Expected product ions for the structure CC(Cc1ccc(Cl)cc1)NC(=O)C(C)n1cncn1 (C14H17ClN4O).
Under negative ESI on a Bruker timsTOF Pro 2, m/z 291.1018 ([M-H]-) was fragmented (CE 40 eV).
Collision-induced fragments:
strong (>30%): 68.026 [C2H2N3-] 125.016 [C7H6Cl-]
medium (5-30%): 165.078 [C7H9N4O-]
CCS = 168.7
